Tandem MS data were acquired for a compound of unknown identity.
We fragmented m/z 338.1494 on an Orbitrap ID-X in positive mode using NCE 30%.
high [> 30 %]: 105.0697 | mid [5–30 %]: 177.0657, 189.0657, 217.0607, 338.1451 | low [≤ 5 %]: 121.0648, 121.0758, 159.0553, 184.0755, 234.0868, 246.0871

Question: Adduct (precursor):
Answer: [M+H]+
Question: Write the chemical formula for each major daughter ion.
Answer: 246.0871 C12H12N3O3+, 217.0607 C11H9N2O3+, 189.0657 C10H9N2O2+, 177.0657 C9H9N2O2+, 105.0697 C8H9+
Question: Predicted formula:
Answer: C19H19N3O3
Question: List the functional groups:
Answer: amide; benzene ring; pyridine; pyrimidine
Question: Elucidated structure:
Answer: Cc1ccc(CNC(=O)COc2cc(=O)n3cccc(C)c3n2)cc1
